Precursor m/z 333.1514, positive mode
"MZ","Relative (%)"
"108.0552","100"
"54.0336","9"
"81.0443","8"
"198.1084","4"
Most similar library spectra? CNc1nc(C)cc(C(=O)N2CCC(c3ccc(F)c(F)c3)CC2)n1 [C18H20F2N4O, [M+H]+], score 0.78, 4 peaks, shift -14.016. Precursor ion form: [M+H]+. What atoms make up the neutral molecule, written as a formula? C17H18F2N4O. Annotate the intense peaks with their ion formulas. 198.1084 C11H14F2N+; 108.0552 C5H6N3+; 81.0443 C4H5N2+; 54.0336 C3H4N+. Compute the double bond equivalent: 10. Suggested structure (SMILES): O=C(C1NCc2[nH]ncc21)N1CCC(c2cccc(F)c2F)CC1. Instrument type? Orbitrap ID-X. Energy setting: NCE 60.
